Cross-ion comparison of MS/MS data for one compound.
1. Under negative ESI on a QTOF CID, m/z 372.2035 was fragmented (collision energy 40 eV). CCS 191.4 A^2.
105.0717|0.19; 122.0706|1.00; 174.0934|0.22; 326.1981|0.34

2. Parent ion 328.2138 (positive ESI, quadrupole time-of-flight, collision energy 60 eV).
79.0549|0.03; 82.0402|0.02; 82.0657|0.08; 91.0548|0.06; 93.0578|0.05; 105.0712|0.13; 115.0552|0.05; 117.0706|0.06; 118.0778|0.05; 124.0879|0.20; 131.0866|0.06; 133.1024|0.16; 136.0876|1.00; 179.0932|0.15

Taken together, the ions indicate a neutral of 327.2053 from 372.2035 as [M+HCOO]-; 327.2065 from 328.2138 as [M+H]+.
Neutral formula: C18H25N5O
Formula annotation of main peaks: from the [M+HCOO]- precursor, 326.1981 C18H24N5O-; 174.0934 C11H12NO-; 122.0706 C6H8N3-; 105.0717 C8H9-
SMILES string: Cc1cc(C)cc(C(C)NC(=O)NCc2nnc3n2CCCC3)c1
Name: 1-[1-(3,5-dimethylphenyl)ethyl]-3-({5H,6H,7H,8H-[1,2,4]triazolo[4,3-a]pyridin-3-yl}methyl)urea
